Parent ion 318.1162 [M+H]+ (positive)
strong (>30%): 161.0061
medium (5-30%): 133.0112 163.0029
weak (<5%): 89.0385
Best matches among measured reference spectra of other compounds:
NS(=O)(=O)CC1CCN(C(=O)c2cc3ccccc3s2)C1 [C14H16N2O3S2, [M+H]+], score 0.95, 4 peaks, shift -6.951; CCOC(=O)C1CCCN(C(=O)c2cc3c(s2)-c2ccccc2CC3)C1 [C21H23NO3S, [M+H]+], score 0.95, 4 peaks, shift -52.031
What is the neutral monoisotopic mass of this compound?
317.1086
Which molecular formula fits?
C17H19NO3S
Structure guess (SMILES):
CCOC(=O)C1CCCN(C(=O)c2cc3ccccc3s2)C1
Which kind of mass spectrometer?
Bruker timsTOF Pro 2
Collision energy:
40 eV
CCS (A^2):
172.8
